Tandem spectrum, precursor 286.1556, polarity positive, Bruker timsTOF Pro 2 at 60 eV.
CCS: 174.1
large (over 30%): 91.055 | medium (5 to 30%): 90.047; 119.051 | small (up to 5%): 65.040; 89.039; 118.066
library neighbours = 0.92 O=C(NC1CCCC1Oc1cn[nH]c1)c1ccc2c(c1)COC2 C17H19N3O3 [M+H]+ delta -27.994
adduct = [M+H]+
formula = C16H19N3O2
smiles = Cc1ncn(Cc2cccc(C(=O)N(C)C)c2)c(=O)c1C
name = 3-[(4,5-dimethyl-6-oxo-1,6-dihydropyrimidin-1-yl)methyl]-N,N-dimethylbenzamide
